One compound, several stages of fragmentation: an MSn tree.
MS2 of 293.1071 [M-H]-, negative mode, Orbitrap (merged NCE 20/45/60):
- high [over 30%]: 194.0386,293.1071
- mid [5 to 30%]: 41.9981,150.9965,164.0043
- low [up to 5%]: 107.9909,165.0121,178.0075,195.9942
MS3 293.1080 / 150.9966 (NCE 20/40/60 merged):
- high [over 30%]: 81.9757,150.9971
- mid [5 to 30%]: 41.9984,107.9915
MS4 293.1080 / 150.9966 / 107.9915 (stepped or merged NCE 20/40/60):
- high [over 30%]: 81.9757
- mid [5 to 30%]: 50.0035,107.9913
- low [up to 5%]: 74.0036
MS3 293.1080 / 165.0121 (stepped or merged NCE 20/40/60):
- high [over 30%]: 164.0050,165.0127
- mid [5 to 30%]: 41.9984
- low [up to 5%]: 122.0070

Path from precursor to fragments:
C13H17N4O2S-, minus C7H14N2O gives C6H3N2OS-, minus CHNO gives C5H2NS-
C13H17N4O2S-, minus C6H12N2O gives C7H5N2OS-
1. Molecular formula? C13H18N4O2S
2. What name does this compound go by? 2-amino-N-methyl-N-({4-oxo-3H,4H-thieno[3,2-d]pyrimidin-2-yl}methyl)pentanamide
3. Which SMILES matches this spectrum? CCCC(N)C(=O)N(C)Cc1nc(=O)c2sccc2[nH]1
